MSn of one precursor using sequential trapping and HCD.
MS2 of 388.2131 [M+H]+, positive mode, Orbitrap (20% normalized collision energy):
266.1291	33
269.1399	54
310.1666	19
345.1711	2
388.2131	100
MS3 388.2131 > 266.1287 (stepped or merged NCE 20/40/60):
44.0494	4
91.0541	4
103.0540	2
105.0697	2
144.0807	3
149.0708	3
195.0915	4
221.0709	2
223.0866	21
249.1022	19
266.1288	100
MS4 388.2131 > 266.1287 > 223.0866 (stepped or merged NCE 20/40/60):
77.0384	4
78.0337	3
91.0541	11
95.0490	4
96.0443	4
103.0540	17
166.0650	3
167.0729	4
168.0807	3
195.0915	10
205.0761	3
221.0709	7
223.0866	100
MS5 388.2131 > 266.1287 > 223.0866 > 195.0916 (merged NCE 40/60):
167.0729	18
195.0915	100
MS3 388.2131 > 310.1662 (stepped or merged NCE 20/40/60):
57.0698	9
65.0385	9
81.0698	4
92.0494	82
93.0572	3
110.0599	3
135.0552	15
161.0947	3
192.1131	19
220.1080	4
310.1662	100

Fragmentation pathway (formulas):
C23H26N5O+ -(C7H10N2)-> C16H16N3O+ -(C2H5N)-> C14H11N2O+ -(CO)-> C13H11N2+
C23H26N5O+ -(C6H6)-> C17H20N5O+
{"formula": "C23H25N5O", "smiles": "O=C(NCCc1cccnc1)c1cccnc1N1CCNC(c2ccccc2)C1", "name": "2-(3-PHENYLPIPERAZIN-1-YL)-N-[2-(PYRIDIN-3-YL)ETHYL]PYRIDINE-3-CARBOXAMIDE"}
